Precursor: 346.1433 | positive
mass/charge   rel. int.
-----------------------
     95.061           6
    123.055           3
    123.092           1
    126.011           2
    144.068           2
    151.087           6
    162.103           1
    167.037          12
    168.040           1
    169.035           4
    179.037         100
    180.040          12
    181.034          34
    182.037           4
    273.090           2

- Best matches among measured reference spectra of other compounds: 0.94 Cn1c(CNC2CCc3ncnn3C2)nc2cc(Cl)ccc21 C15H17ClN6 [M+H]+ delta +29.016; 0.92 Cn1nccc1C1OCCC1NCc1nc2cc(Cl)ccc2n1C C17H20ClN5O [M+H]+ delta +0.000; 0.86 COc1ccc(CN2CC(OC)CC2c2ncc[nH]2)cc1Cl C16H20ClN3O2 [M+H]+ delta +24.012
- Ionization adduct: [M+H]+
- What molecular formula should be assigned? C17H20ClN5O
- Assign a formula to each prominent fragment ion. 179.037 C9H8ClN2+; 167.037 C8H8ClN2+; 151.087 C8H11N2O+; 95.061 C5H7N2+
- Assign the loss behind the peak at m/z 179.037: C8H13N3O
- Structure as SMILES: Cn1nccc1C1OCCC1NCc1nc2ccc(Cl)cc2n1C
- Which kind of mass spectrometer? Bruker timsTOF Pro 2
- Which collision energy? 40 eV
- Collision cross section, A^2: 176.0
